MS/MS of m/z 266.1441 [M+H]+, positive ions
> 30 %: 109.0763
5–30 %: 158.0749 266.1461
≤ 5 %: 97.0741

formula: C12H19N5S
fragments: 158.0749 C6H12N3S+, 109.0763 C6H9N2+
groups: pyrazole
smiles: CCCCc1nnc(NCc2cnn(C)c2C)s1
instrument: Bruker timsTOF Pro 2
collision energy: 20 eV
ccs: 164.3
